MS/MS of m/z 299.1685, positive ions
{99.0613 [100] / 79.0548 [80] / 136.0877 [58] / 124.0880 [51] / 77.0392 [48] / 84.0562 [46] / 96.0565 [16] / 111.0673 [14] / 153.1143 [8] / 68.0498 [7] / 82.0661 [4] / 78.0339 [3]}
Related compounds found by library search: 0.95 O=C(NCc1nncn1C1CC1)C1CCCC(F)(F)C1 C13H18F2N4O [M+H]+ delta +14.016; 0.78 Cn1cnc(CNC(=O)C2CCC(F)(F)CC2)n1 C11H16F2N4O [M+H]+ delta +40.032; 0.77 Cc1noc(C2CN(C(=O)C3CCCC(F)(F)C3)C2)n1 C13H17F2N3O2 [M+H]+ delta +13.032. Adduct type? [M+H]+. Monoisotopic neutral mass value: 298.1605. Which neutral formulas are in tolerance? C14H20F2N4O (+2.4 ppm), C11H27ClN4OS (+6.1 ppm), C13H22N4O4 (-9.7 ppm); 22 CHNOPSFCl formulas within 10 ppm. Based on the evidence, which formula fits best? C14H20F2N4O. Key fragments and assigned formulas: 99.0613 C6H8F+, 84.0562 C3H6N3+, 82.0661 C5H8N+, 79.0548 C6H7+, 68.0498 C4H6N+. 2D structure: n1nc(C)n(C2CC2)c1CNC(=O)C1CCC(F)(F)CC1. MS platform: Bruker timsTOF Pro 2. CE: 60 eV. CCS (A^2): 172.3.
